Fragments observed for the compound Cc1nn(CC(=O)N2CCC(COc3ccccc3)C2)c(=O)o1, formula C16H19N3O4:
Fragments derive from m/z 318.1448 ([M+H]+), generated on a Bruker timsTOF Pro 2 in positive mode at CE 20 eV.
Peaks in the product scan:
- abundant [30-100%]: 318.146 [C16H20N3O4+]
- less abundant [5-30%]: 274.156 [C15H20N3O2+]	233.128	187.100 [C12H13NO+]	161.096 [C11H13O+]
- low abundance [0-5%]: 188.106 [C12H14NO+]	178.123 [C11H16NO+]	84.080 [C5H10N+]
Collision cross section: 170.2
